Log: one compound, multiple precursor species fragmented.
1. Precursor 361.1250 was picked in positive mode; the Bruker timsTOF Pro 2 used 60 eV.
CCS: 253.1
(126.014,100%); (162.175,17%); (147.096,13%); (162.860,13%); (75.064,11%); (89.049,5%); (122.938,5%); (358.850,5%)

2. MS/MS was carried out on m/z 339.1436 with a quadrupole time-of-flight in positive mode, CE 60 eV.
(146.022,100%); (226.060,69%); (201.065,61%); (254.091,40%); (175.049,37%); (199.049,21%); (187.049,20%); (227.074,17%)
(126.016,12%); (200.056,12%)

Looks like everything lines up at 338.1358 from 361.1250 as [M+Na]+, 338.1363 from 339.1436 as [M+H]+ neutral.
Elemental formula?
C16H17F3N4O
Interpreted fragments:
from the [M+Na]+ precursor, 126.014 C6H2F2N+
Enter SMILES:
FC(F)(F)c1ccnc(N2CCCC(c3noc(C4CC4)n3)C2)c1
State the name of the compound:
2-[3-(5-cyclopropyl-1,2,4-oxadiazol-3-yl)piperidin-1-yl]-4-(trifluoromethyl)pyridine
